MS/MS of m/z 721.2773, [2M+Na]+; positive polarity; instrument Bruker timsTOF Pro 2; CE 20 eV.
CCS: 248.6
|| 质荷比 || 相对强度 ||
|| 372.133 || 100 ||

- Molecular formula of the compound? C17H20FN3O4
- For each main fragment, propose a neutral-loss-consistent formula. 372.133 C17H20FN3NaO4+
